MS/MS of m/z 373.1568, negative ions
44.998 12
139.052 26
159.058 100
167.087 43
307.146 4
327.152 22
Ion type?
[M+HCOO]-
Assigned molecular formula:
C19H21FN2O2
Formula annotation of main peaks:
327.152 C19H20FN2O2-, 307.146 C19H19N2O2-, 167.087 C13H11-, 159.058 C6H8FN2O2-, 139.052 C6H7N2O2-
Structure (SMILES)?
C(C(=O)NC(C)C(=O)NCCF)(c1ccccc1)c1ccccc1
MS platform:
Orbitrap ID-X
Which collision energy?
NCE 20%
